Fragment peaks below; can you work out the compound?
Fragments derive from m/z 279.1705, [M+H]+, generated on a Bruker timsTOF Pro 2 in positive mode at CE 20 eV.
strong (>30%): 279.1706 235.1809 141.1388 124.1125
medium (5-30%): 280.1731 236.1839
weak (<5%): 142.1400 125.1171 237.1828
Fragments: 235.1809 C14H23N2O+; 141.1388 C8H17N2+; 124.1125 C8H14N+
Neutral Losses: CO2 (carbon dioxide) to 235.1809
Formula: C15H22N2O3
Rdbe: 6
Groups: carboxylic acid; amide; tertiary amine; pyrrolidine
Smiles: CC1CN(C2CC2)CC1NC(=O)C1(C(=O)O)CC=CC1
